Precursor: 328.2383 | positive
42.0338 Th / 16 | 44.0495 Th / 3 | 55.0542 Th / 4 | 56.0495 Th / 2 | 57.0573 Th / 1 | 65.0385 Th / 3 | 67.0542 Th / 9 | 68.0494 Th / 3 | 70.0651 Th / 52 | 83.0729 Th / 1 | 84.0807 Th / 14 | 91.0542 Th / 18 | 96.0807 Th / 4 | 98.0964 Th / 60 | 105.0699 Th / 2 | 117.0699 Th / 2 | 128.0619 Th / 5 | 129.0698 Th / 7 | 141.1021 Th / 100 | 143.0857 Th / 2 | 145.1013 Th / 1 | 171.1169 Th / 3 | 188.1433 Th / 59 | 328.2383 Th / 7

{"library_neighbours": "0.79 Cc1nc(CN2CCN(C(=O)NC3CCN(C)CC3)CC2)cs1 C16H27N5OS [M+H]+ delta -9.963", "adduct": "[M+H]+", "neutral_mass": "327.2311", "candidate_formulas": "C20H29N3O (-0.1 ppm), C12H31ClFN7 (-1.0 ppm), C10H27F2N9O (+1.1 ppm), C17H30FN3O2 (-3.6 ppm); 6 CHNOPSFCl formulas within 5 ppm", "formula": "C20H29N3O", "precursor_ion": "C20H30N3O+", "fragments": "188.1433 C13H18N+, 141.1021 C7H13N2O+, 98.0964 C6H12N+, 91.0542 C7H7+, 70.0651 C4H8N+", "diagnostic_ions": "91.0542 = benzyl/tropylium; 84.0807 = tetrahydropyridinium (piperidine type); 70.0651 = pyrrolinium (proline/pyrrolidine immonium)", "groups": "tertiary amine; urea; benzene ring; piperidine; pyrrolidine", "smiles": "C1CC2CC(c3ccccc3)CC1N2C(=O)NC1CCCN(C)C1", "name": "(1R,3R,5S)-N-(1-methylpiperidin-3-yl)-3-phenyl-8-azabicyclo[3.2.1]octane-8-carboxamide", "instrument": "Orbitrap ID-X, MSn scans merged into one pseudo-MS2", "collision_energy": "merged NCE 20/30/40/60"}
